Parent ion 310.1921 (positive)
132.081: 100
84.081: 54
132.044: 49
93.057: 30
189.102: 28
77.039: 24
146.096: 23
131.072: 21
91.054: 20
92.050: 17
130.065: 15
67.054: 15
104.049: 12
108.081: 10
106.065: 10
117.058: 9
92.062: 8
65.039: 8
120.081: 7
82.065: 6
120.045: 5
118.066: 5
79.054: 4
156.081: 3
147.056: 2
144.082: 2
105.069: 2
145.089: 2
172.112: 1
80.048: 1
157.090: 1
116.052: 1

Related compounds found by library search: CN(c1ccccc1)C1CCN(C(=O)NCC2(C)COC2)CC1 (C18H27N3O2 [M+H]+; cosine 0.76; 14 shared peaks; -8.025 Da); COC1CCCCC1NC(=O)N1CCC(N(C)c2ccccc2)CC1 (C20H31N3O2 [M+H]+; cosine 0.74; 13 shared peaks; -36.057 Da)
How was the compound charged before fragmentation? [M+H]+
Formula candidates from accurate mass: C16H24FN3O2 (-1.4 ppm), C19H23N3O (+2.3 ppm), C18H28ClNO (-3.6 ppm), C13H25F2N3O3 (-5.1 ppm); 16 CHNOPSFCl formulas within 10 ppm
Which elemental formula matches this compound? C19H23N3O
Give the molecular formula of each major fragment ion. 189.102 C11H13N2O+; 146.096 C10H12N+; 132.081 C9H10N+; 132.044 C8H6NO+; 131.072 C9H9N+; 93.057 C6H7N+; 84.081 C5H10N+; 77.039 C6H5+
Which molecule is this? 4-[methyl(phenyl)amino]-N-phenylpiperidine-1-carboxamide
What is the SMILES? CN(c1ccccc1)C1CCN(C(=O)Nc2ccccc2)CC1
Which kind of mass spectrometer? Bruker timsTOF Pro 2
CE: 60 eV
CCS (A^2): 170.7
